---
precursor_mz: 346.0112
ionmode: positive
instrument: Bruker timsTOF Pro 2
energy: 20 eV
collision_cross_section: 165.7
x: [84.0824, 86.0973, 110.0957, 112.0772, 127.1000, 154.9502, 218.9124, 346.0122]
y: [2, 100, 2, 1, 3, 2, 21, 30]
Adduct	[M+H]+
Formula	C13H16BrNO3S
Fragments	218.9124 C6H4BrO2S+; 127.1000 C7H13NO+; 86.0973 C5H12N+
Rdbe	6
Groups	amide; sulfone; benzene ring; aryl bromide
Smiles	CCN(C(=O)CS(=O)(=O)c1ccc(Br)cc1)C1CC1
